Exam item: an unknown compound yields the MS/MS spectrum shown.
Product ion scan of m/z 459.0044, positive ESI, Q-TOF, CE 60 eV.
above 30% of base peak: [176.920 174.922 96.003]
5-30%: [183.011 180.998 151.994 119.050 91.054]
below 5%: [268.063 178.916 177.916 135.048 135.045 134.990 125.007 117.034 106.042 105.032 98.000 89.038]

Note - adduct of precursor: [M+H]+. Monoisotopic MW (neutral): 457.9970. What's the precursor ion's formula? C17H20BrN2O4S2+. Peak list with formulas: 174.922 C5H4BrS+; 119.050 C8H7O+; 96.003 C5H4S+. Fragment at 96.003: C5H4S+. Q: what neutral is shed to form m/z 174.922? C12H16N2O4S. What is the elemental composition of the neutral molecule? C17H19BrN2O4S2. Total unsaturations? 9. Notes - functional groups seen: amide; sulfonamide; benzene ring; morpholine; thiophene; aryl bromide. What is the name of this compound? N-[(5-bromothiophen-2-yl)methyl]-4-methyl-3-(morpholine-4-sulfonyl)benzamide. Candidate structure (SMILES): Cc1ccc(C(=O)NCc2ccc(Br)s2)cc1S(=O)(=O)N1CCOCC1.
